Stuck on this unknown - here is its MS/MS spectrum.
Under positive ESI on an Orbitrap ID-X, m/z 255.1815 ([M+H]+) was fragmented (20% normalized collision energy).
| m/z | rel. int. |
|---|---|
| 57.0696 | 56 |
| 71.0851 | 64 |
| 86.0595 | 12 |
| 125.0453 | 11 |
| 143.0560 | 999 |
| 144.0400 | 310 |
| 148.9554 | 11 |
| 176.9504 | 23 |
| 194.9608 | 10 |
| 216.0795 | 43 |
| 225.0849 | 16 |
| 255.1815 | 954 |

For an [M+H]+ ion, the uncharged species has mass 255.1815 - 1.0073 = 254.1742 Da.
3 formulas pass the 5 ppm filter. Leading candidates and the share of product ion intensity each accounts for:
C12H22N4O2 -0.2 ppm, 73%
C7H23ClN8 +3.2 ppm, 8%
C9H23FN4O3 -4.7 ppm, 8%
The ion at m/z 143.0560 discriminates the candidates: C12H22N4O2 gives C4H7N4O2+, while C7H23ClN8 offers no subformula.
Fragment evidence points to C12H22N4O2; deviation -0.2 ppm, 4 rings plus double bonds.
Diagnostic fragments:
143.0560 C4H7N4O2+, loss of C8H16
71.0851 C5H11+, loss of C7H12N4O2
57.0696 C4H9+, loss of C8H14N4O2; butyl cation
Parts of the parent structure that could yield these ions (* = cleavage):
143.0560 *NC(=O)c1nn(C)c(=O)[nH]1
57.0696 *CCCC
So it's CCCCC(CC)CNC(=O)c1nn(C)c(=O)[nH]1, which fits C12H22N4O2.
